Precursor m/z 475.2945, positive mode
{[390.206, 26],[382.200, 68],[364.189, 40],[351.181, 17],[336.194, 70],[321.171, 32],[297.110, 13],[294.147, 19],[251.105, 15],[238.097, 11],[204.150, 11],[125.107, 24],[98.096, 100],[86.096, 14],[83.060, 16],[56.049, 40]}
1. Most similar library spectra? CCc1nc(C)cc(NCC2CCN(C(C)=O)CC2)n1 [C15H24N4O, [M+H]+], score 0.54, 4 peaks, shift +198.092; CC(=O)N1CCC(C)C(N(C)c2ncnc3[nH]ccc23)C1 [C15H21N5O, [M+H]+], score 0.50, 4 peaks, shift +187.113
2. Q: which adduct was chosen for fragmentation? [M+H]+
3. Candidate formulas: C24H39N6O2P (0.0 ppm), C20H44F2N4O2S2 (-0.3 ppm), C27H42ClF3O (-0.9 ppm), C17H41Cl2FN10 (-1.0 ppm), C26H34N8O (+3.5 ppm); 52 CHNOPSFCl formulas within 5 ppm
4. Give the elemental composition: C26H34N8O
5. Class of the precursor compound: Organoheterocyclic compounds > Diazinanes > Piperazines
6. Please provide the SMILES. CC(C)N1CCN(c2ccc(Nc3ncc4cc5n(c4n3)C3(CCCCC3)CNC5=O)nc2)CC1
7. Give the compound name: Lerociclib
8. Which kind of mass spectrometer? Orbitrap ID-X
9. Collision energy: 60% (normalized)
